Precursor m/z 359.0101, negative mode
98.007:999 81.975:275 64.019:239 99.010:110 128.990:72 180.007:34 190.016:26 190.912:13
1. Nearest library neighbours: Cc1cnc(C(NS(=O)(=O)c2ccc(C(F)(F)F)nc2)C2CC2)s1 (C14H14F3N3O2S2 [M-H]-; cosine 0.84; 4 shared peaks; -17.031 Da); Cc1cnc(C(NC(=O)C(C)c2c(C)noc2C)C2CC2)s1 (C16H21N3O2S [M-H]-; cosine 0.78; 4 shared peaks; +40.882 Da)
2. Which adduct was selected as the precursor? [M-H]-
3. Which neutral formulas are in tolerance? C14H14ClFN2O2S2 (+1.3 ppm), C17H7F3N2O2S (-1.8 ppm), C13H7F3N2O7 (-8.8 ppm); 175 CHNOPSFCl formulas within 10 ppm
4. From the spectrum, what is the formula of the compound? C14H14ClFN2O2S2
5. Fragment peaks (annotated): 180.007 C6H8ClFNS-; 98.007 C4H4NS-; 81.975 C3NS-
6. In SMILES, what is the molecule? Cc1cnc(C(NS(=O)(=O)c2ccc(F)c(Cl)c2)C2CC2)s1
7. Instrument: Bruker timsTOF Pro 2
8. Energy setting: 60 eV
9. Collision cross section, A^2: 174.0
